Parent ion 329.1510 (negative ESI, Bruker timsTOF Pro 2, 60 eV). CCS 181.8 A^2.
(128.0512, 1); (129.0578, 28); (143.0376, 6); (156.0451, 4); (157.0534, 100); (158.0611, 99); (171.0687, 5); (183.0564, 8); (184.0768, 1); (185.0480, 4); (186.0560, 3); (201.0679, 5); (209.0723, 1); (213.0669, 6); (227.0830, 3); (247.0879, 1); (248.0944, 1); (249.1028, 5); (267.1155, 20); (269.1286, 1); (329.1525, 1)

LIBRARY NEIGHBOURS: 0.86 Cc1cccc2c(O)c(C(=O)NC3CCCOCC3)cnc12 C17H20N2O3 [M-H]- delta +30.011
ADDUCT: [M-H]-
NEUTRAL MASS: 330.1580
CANDIDATE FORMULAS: C18H22N2O4 (+1.0 ppm), C21H21F3 (-3.8 ppm), C17H27ClO4 (-4.6 ppm), C14H18N8O2 (+9.1 ppm); 48 CHNOPSFCl formulas within 10 ppm
FORMULA: C18H22N2O4
PRECURSOR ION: C18H21N2O4-
FRAGMENTS: 267.1155 C16H15N2O2-; 213.0669 C12H9N2O2-; 183.0564 C11H7N2O-; 158.0611 C10H8NO-; 157.0534 C10H7NO-
GROUPS: amide; alcohol; methoxy; benzene ring; pyridine; pyrrolidine
SMILES: COCC1(CO)CCN(C(=O)c2cnc3cc(C)ccc3c2O)C1
